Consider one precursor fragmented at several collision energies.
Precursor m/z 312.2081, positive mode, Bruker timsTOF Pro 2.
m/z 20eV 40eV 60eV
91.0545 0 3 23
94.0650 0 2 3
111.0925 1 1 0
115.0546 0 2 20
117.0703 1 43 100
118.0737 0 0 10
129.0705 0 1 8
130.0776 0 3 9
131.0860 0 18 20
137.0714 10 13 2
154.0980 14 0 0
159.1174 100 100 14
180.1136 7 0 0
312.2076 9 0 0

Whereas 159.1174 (C12H15+) is the most intense fragment under gentle conditions, 117.0703 (C9H9+) prevails under harsh ones.
What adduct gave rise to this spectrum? [M+H]+
What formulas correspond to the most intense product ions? 159.1174 C12H15+, 154.0980 C7H12N3O+, 137.0714 C7H9N2O+, 131.0860 C10H11+, 117.0703 C9H9+, 115.0546 C9H7+, 91.0545 C7H7+
Empirical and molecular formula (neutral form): C19H25N3O
Structure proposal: c1cc(C(C)NC(=O)N2CCC(C#N)CC2)cc2c1CCCC2
